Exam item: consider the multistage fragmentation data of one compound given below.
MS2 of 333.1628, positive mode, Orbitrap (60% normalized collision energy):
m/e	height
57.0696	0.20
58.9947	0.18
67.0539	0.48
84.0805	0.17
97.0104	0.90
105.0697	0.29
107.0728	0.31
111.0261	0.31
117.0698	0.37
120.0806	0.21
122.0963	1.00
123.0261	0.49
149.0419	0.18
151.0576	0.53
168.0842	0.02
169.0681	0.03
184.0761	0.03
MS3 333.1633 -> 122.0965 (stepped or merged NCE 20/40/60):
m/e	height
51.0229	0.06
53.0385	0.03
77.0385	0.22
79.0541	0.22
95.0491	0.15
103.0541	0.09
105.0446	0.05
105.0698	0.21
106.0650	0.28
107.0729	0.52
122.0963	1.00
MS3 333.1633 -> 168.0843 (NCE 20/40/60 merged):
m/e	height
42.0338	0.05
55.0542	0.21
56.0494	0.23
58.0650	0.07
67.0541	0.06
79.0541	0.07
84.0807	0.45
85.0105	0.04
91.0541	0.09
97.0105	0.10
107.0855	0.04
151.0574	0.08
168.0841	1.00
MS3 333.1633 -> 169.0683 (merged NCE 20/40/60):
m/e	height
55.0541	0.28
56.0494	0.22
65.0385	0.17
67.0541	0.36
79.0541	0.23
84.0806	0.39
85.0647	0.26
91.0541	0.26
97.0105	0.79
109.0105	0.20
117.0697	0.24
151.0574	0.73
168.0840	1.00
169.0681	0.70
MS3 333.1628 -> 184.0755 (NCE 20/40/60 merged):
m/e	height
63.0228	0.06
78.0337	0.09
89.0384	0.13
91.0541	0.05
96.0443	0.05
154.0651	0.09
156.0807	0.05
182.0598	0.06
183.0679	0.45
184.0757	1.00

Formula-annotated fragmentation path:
C18H25N2O2S+ -(C10H13NO2S)-> C8H12N+
C18H25N2O2S+ -(C9H11NO2)-> C9H14NS+
C18H25N2O2S+ -(C9H12N2O)-> C9H13OS+
C18H25N2O2S+ -(C6H15NOS)-> C12H10NO+
1. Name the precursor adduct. [M+H]+
2. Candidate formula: C18H24N2O2S
3. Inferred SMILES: Cc1ccc(NC(=O)NCCC(CCO)c2cccs2)cc1C
